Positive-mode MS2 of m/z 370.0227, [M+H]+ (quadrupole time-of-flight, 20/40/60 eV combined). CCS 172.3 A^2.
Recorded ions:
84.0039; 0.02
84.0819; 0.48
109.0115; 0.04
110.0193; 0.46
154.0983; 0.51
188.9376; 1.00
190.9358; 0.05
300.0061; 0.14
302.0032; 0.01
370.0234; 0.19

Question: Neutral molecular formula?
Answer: C14H16BrN3O2S
Question: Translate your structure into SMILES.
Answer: CC(C(=O)N1CCCCC1c1ncon1)c1ccc(Br)s1
